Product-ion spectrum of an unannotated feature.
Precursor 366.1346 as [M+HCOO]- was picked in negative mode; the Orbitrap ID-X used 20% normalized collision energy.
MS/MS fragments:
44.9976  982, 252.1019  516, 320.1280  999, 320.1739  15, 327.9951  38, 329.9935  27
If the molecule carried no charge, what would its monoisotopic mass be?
321.1365
Any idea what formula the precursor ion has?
C21H20NO5-
Write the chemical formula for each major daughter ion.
320.1280 C20H18NO3-, 252.1019 C16H14NO2-
Ion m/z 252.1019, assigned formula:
C16H14NO2-
Which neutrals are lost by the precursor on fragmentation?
CH2O2 (formic acid from the adduct) to 320.1280
What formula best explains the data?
C20H19NO3
Degree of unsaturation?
12
Annotated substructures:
amide, alcohol, benzene ring, furan
Structure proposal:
CC(O)(CNC(=O)c1ccc(-c2ccccc2)cc1)c1ccco1
